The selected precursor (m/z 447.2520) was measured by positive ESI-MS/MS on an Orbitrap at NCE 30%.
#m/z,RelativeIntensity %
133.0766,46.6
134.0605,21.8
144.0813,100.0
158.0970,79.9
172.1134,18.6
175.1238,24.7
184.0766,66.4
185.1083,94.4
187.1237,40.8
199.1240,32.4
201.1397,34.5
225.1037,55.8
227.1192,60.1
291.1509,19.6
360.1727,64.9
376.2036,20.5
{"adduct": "[M+H]+", "formula": "C25H30N6O2", "rdbe": "14", "groups": "amide; tertiary amine; benzene ring", "smiles": "Cc1cc(C(=O)NC(C)C)ccc1NC(=O)c1nnn(-c2cccc3c2CCN(C)C3)c1C"}
